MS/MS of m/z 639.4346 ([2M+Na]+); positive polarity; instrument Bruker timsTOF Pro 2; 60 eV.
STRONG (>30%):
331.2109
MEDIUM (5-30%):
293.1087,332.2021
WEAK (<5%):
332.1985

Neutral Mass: 308.2212
Formula: C16H28N4O2
Precursor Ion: C32H56N8NaO4+
Fragments: 331.2109 C16H28N4NaO2+
